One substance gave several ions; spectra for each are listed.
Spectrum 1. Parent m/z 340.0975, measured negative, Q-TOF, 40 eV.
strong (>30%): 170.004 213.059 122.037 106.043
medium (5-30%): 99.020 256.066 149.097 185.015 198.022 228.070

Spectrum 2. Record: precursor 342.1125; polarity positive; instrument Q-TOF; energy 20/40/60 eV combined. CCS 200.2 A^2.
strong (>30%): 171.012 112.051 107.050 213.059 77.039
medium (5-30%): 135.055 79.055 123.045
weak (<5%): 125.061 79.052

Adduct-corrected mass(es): 341.1048 from 340.0975 as [M-H]-; 341.1052 from 342.1125 as [M+H]+.
Formula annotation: C14H19N3O5S
Fragment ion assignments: from the [M+H]+ precursor, 213.059 C10H13O3S+, 171.012 C7H7O3S+, 112.051 C4H6N3O+, 107.050 C7H7O+, 77.039 C6H5+
Annotated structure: O=S(=O)(NCCc1nc(=O)o[nH]1)c1ccc(OC(C)C)c(C)c1
